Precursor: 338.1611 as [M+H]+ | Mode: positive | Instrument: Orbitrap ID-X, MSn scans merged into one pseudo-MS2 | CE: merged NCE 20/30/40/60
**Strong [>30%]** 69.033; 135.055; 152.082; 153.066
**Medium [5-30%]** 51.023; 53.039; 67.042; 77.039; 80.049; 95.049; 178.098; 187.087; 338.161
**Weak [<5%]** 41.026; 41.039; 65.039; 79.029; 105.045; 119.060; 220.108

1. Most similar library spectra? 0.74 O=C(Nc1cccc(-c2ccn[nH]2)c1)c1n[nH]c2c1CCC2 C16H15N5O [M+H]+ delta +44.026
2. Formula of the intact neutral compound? C18H19N5O2
3. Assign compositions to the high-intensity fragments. 187.087 C11H11N2O+, 178.098 C9H12N3O+, 152.082 C7H10N3O+, 135.055 C7H7N2O+, 69.033 C4H5O+
4. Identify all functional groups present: amide; benzene ring; pyrazole
5. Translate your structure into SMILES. CC(Cc1nc(-c2ccccc2)no1)NC(=O)c1n[nH]c2c1CCC2
